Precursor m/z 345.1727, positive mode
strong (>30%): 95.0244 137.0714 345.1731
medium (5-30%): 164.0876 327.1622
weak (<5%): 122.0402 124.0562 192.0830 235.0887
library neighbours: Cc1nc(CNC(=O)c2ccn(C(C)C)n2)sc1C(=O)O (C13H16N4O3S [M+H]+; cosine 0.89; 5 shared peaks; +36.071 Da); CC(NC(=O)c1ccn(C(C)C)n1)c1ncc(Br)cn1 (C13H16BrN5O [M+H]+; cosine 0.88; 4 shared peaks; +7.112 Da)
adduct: [M+H]+
candidate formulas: C18H21FN4O2 (+1.7 ppm), C16H26FN2O3P (-3.1 ppm), C11H26F2N6S2 (+7.5 ppm); 54 CHNOPSFCl formulas within 10 ppm
formula: C18H21FN4O2
fragments: 327.1622 C18H20FN4O+, 164.0876 C10H11FN+, 137.0714 C7H9N2O+, 95.0244 C4H3N2O+
smiles: CC(C)n1cc(C(=O)NC2CCCN(c3ccccc3F)C2=O)cn1
instrument: Bruker timsTOF Pro 2
collision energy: 20/40/60 eV combined
ccs: 185.7
